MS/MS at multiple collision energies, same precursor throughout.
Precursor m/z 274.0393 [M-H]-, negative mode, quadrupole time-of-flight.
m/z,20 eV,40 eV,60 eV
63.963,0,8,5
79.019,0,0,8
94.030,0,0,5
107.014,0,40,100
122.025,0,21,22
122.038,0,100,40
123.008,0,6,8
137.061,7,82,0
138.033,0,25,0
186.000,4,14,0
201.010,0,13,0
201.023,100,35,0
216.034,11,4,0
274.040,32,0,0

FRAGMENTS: 216.034 C8H10NO4S-; 201.023 C8H9O4S-; 201.010 C7H7NO4S-; 137.061 C8H9O2-; 122.038 C7H6O2-
FORMULA: C10H13NO6S
SMILES: O=S(=O)(NCC(=O)O)c1ccc(OC)c(OC)c1
NAME: 2-(3,4-dimethoxybenzenesulfonamido)acetic acid
